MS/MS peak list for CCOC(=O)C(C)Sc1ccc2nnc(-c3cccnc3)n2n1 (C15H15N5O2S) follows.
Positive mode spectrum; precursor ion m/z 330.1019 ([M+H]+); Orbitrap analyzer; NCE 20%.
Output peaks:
          Mass  intensity (%)
=============================
      163.0386              2
      229.0416              5
      256.0650             14
      302.0707              2
      330.1015            100
